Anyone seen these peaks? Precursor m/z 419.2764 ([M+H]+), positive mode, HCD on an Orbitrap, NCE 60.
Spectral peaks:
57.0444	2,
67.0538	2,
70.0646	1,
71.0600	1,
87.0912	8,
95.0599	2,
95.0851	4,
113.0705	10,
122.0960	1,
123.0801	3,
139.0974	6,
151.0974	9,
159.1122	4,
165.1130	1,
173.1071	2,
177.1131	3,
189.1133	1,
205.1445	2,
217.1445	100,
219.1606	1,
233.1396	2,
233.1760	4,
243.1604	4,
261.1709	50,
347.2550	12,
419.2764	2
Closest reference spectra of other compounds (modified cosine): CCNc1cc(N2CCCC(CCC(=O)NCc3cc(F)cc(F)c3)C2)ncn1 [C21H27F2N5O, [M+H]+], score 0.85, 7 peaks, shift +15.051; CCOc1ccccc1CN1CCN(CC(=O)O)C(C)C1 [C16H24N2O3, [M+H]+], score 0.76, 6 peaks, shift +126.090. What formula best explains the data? C21H34N6O3. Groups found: amide, carbamate, piperidine, piperazine, pyrimidine. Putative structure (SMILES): O=C(OCC)N1CCN(C(=O)CCC2CCCN(c3cc(NCC)ncn3)C2)CC1.
